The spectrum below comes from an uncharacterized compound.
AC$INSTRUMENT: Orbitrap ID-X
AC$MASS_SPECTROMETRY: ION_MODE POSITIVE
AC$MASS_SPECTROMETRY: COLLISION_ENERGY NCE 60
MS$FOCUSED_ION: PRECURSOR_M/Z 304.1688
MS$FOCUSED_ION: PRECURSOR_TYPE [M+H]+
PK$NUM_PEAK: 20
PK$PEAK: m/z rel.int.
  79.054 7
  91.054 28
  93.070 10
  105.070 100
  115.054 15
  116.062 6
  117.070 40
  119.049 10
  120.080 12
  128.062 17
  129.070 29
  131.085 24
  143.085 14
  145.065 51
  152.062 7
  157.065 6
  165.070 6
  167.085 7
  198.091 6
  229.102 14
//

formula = C21H21NO
name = Ubiquitin Isopeptidase Inhibitor II, F6
smiles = C1NCC(=Cc2ccc(C)cc2)C(=O)C1=Cc1ccc(C)cc1
